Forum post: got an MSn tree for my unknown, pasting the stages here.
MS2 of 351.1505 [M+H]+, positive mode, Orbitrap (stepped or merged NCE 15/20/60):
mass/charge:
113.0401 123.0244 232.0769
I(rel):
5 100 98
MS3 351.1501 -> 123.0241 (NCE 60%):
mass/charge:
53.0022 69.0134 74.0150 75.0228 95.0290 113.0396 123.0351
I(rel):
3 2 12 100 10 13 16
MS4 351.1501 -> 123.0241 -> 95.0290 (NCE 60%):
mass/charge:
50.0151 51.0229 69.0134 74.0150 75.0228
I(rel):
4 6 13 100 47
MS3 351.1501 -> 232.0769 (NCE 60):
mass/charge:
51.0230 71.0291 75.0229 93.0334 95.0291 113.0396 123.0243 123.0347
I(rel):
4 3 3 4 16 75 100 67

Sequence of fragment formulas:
C21H20FN2O2+ -(C14H16N2O)-> C7H4FO+ -(CO)-> C6H4F+
C21H20FN2O2+ -(C8H9N)-> C13H11FNO2+
Determine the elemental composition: C21H19FN2O2. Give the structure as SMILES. C(NC(=O)c1cccc(F)c1)C(c1ccco1)N1CCc2ccccc21.
